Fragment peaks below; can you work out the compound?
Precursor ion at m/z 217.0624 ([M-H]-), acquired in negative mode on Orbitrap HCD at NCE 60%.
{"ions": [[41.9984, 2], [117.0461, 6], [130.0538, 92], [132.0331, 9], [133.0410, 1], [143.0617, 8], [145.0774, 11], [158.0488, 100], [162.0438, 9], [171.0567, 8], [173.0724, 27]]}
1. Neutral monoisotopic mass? 218.0691
2. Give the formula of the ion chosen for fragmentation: C11H9N2O3-
3. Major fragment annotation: 173.0724 C10H9N2O-; 171.0567 C10H7N2O-; 158.0488 C9H6N2O-; 145.0774 C9H9N2-; 143.0617 C9H7N2-; 130.0538 C8H6N2-; 117.0461 C7H5N2-
4. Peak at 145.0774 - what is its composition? C9H9N2-
5. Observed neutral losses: CO2 (carbon dioxide) to 173.0724; CH2O2 (formic acid (or H2O + CO)) to 171.0567
6. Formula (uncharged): C11H10N2O3
7. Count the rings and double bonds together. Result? 8
8. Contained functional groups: carboxylic acid; benzene ring
9. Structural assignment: O=C(O)CCc1nc2ccccc2[nH]c1=O
